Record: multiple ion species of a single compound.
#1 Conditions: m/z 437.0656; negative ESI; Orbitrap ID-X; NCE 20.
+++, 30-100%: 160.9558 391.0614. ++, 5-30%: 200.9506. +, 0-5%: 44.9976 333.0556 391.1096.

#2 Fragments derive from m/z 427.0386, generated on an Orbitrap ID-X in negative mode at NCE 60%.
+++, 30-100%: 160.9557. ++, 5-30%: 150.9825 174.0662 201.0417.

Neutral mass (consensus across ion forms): 392.0674 from 437.0656 as [M+HCOO]-, 392.0692 from 427.0386 as [M+Cl]-
- Which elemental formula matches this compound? C19H18Cl2N2O3
- Which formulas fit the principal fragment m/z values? from the [M+HCOO]- precursor, 391.0614 C19H17Cl2N2O3-, 333.0556 C17H15Cl2N2O-, 200.9506 C8H3Cl2O2-, 160.9558 C6H3Cl2O-
- Connectivity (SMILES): O=C(COc1ccc(Cl)cc1Cl)Nc1cccc(N2CCCCC2=O)c1
